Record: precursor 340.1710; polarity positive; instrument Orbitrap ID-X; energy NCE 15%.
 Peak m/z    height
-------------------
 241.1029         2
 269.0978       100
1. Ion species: [M+H]+
2. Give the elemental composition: C21H22FNO2
3. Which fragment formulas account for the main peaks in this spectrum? 269.0978 C17H14FO2+
4. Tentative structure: c1c(OC)ccc2c1C(c1ccc(F)cc1)=C(CN1CCCC1)CO2
